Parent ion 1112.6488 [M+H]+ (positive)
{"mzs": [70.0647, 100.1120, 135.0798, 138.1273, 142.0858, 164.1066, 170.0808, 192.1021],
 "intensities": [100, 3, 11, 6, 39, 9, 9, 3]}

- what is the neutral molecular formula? C57H89N7O15
- Assign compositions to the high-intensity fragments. 170.0808 C8H12NO3+; 142.0858 C7H12NO2+; 70.0647 C4H8N+
- Class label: Peptidomimetics
- Deduced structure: CCC(C)C1NC(=O)C(NC(=O)C(CC(C)C)N(C)C(=O)C2CCCN2C(=O)C(C)O)C(C)OC(=O)C(Cc2ccc(OC)cc2)N(C)C(=O)C2CCCN2C(=O)C(CC(C)C)NC(=O)C(C)C(=O)C(C(C)C)OC(=O)CC1O
- Which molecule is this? Didemnin B
- Which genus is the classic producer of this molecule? Trididemnum
- MS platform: Orbitrap ID-X
- Energy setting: NCE 60
